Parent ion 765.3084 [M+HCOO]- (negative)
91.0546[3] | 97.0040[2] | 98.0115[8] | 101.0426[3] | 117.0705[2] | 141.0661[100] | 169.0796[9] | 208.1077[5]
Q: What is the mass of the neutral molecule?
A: 720.3128
Q: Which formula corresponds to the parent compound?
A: C37H48N6O5S2
Q: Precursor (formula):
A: C38H49N6O7S2-
Q: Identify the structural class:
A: Amino acids, peptides, and analogues
Q: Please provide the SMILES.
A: CC(C)c1nc(CN(C)C(=O)NC(C(=O)NC(Cc2ccccc2)CC(O)C(Cc2ccccc2)NC(=O)OCc2cncs2)C(C)C)cs1
Q: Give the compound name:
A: ritonavir
Q: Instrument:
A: Orbitrap ID-X
Q: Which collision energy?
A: NCE 60
